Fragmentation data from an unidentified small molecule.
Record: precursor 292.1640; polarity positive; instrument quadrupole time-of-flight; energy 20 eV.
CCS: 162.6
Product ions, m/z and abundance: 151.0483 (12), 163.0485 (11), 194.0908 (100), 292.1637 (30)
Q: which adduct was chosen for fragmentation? [M+H]+
State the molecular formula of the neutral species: C13H20F3N3O
Annotated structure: CN(Cc1nccn1CC(F)(F)F)C(=O)CC(C)(C)C
